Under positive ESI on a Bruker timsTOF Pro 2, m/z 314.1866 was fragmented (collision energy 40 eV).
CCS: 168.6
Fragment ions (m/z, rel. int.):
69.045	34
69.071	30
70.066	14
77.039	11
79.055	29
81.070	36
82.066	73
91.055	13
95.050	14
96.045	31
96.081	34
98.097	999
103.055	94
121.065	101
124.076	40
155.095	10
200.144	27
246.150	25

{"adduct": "[M+H]+", "formula": "C18H23N3O2", "smiles": "CC1CCN(C(=O)C(O)Cc2ccccc2)CC1n1ccnc1"}
